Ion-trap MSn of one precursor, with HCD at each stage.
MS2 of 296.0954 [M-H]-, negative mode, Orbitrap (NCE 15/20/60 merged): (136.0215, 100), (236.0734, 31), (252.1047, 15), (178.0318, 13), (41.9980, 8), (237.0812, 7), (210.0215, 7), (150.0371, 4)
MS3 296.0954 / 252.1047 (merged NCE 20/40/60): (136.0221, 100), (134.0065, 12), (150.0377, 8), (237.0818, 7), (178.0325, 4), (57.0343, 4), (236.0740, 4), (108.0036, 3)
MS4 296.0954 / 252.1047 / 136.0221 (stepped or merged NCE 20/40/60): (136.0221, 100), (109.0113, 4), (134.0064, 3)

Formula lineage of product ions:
C14H18NO4S-, minus CO2 gives C13H18NO2S-, minus C6H12O2 gives C7H6NS-
{"formula": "C14H19NO4S", "smiles": "C(=O)(O)C(NC(=O)OC(C)(C)C)c1ccc(SC)cc1"}
